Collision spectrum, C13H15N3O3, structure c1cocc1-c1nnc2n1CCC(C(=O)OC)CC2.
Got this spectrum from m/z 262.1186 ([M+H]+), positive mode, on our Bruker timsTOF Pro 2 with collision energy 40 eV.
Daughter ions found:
[202.098,100.0%] [148.051,22.9%] [174.103,19.1%] [94.029,17.5%] [262.120,14.1%] [186.067,11.5%] [174.067,8.8%] [187.075,7.2%] [92.050,6.9%] [162.067,6.6%] [109.077,5.6%] [230.093,4.7%] [200.083,4.3%] [159.080,4.2%] [158.072,3.9%] [120.056,3.9%] [136.051,3.6%] [134.073,3.4%] [173.095,3.4%] [146.073,3.2%]
CCS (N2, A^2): 156.9
